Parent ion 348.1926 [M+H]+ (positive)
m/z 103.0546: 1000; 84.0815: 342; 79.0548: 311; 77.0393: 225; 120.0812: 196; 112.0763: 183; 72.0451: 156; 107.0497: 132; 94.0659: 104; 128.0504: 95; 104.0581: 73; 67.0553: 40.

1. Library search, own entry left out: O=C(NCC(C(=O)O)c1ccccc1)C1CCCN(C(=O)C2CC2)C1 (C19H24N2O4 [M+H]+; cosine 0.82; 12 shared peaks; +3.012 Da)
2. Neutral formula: C18H25N3O4
3. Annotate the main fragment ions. 120.0812 C8H10N+; 112.0763 C6H10NO+; 107.0497 C7H7O+; 103.0546 C8H7+; 84.0815 C5H10N+; 79.0548 C6H7+; 77.0393 C6H5+; 72.0451 C3H6NO+
4. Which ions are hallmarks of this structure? 84.0815 = tetrahydropyridinium (piperidine type), 77.0393 = phenyl
5. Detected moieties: carboxylic acid, amide, urea, benzene ring, piperidine
6. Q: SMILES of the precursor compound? CN(C)C(=O)N1CCC(C(=O)NCC(C(=O)O)c2ccccc2)CC1
7. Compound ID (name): 3-{[1-(dimethylcarbamoyl)piperidin-4-yl]formamido}-2-phenylpropanoic acid
8. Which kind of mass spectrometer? Bruker timsTOF Pro 2
9. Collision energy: 60 eV
10. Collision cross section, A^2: 180.2
